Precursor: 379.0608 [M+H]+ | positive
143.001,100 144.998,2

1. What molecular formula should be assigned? C14H14ClF3N4OS
2. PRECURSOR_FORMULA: C14H15ClF3N4OS+
3. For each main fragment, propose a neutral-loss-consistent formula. 143.001 C5H4ClN2O+
4. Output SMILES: c1(C2CCN(C(=O)c3nn(C)cc3Cl)CC2)nc(C(F)(F)F)cs1
5. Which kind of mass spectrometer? Bruker timsTOF Pro 2
6. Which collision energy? 40 eV
7. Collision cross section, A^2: 176.2
